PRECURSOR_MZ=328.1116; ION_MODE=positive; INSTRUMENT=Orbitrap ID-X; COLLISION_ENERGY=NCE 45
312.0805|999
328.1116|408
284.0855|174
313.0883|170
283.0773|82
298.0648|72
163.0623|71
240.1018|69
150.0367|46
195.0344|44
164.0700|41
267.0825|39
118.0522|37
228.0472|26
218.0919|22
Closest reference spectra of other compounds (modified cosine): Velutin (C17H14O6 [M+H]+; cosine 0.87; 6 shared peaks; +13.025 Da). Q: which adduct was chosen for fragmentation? [M+H]+. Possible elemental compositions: C17H17N3O2S (+0.5 ppm), C17H14F5N (-1.0 ppm), C10H17N9S2 (-1.6 ppm); 28 CHNOPSFCl formulas within 5 ppm. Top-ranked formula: C17H17N3O2S. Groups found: methoxy, thioether, benzene ring. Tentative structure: COc1ccc(-c2nnc(SC)n2-c2ccccc2)cc1OC.
